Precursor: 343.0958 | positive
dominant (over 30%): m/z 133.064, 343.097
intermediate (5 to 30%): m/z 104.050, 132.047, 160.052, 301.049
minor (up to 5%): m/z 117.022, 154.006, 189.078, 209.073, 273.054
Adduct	[M+H]+
Candidate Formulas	C17H15ClN4O2 (+0.5 ppm), C17H17F3O2S (-4.7 ppm), C11H15F4N4O2P (+4.8 ppm), C14H15FN2O7 (+6.4 ppm), C8H18ClF3N4O5 (-9.5 ppm); 103 CHNOPSFCl formulas within 10 ppm
Formula	C17H15ClN4O2
Rdbe	12
Smiles	CC1CN(C(=O)c2ccc3c(c2)nnn3C)c2cc(Cl)ccc2O1
Instrument	Bruker timsTOF Pro 2
Collision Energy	20/40/60 eV combined
Ccs	179.0
